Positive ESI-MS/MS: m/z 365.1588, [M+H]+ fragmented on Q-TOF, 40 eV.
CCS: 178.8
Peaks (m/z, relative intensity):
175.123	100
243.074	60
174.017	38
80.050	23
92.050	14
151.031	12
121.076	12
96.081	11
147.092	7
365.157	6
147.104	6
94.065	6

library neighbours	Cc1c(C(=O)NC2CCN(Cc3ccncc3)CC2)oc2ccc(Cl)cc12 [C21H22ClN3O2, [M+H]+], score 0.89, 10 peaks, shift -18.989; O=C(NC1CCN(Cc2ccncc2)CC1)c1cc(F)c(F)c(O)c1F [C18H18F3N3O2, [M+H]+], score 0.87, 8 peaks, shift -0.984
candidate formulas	C18H19F3N4O (+1.2 ppm), C11H27F2N4O3PS (+1.6 ppm), C18H22F2N4S (-4.9 ppm), C8H23ClF2N10S (+8.5 ppm), C10H20F4N6O4 (+9.1 ppm); 82 CHNOPSFCl formulas within 10 ppm
formula	C18H19F3N4O
precursor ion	C18H20F3N4O+
fragments	243.074 C11H10F3N2O+, 175.123 C11H15N2+, 174.017 C7H3F3NO+
smiles	O=C(NC1CCN(Cc2ccncc2)CC1)c1cccnc1C(F)(F)F
